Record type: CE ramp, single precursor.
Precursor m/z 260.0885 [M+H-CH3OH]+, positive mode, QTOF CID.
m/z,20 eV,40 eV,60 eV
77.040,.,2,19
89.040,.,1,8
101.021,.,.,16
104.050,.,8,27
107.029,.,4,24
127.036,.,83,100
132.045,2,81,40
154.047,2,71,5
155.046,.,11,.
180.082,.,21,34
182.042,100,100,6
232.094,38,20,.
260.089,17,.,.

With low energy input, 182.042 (C9H6F2NO+) is the prominent product ion; with high energy input, 127.036 (C7H5F2+) is.
1. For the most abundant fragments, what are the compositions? 232.094 C14H12F2N+; 182.042 C9H6F2NO+; 180.082 C10H11FNO+; 154.047 C8H6F2N+; 132.045 C8H6NO+; 127.036 C7H5F2+; 107.029 C7H4F+
2. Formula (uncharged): C16H15F2NO2
3. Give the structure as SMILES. COC(C(=O)Nc1cccc(C(F)F)c1)c1ccccc1
4. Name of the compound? N-[3-(difluoromethyl)phenyl]-2-methoxy-2-phenylacetamide
